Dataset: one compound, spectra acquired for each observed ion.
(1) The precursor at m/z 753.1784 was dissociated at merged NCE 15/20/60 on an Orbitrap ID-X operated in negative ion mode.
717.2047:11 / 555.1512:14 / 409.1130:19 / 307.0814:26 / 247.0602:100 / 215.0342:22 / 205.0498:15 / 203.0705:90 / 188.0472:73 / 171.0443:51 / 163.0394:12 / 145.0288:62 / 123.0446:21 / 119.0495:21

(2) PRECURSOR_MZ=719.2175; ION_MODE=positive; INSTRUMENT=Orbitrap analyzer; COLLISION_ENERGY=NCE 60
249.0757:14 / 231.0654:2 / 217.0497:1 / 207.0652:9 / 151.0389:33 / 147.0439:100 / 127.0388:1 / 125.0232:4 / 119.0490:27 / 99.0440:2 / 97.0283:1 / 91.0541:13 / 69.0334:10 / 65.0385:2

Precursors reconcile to 718.2090 from 753.1784 as [M+Cl]-; 718.2102 from 719.2175 as [M+H]+.
1. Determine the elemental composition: C34H38O17
2. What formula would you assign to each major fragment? from the [M+Cl]- precursor, 247.0602 C13H11O5-; 203.0705 C12H11O3-; 188.0472 C11H8O3-; 171.0443 C11H7O2-; 145.0288 C9H5O2-
3. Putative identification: Aloenin B
4. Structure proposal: COc1cc(-c2c(C)cc(OC3OC(CO)C(O)C(O)C3O)cc2OC2OC(CO)C(O)C(O)C2OC(=O)C=Cc2ccc(O)cc2)oc(=O)c1
